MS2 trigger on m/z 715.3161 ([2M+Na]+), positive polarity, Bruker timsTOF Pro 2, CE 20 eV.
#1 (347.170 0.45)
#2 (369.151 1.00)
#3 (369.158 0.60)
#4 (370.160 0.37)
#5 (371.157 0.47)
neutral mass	346.1641
formula	C17H22N4O4
